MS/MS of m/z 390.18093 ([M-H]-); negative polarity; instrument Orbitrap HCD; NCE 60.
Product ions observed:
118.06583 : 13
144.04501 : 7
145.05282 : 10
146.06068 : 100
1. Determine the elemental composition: C23H25N3O3
2. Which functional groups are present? amide, lactam, benzene ring, piperidine
3. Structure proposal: Cc1ccc(C(=O)N2CCC(NC(=O)Cc3ccc4c(c3)NC(=O)C4)CC2)cc1
